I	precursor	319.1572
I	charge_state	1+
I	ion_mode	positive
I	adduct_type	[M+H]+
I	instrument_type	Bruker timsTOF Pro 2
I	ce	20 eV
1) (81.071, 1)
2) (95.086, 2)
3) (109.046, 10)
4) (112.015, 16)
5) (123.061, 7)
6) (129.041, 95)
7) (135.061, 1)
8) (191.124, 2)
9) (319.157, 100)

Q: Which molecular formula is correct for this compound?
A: C16H19FN4O2
Q: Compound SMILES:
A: O=C(NCC1(c2cccc(F)c2)CCCCC1)c1nc(=O)[nH][nH]1
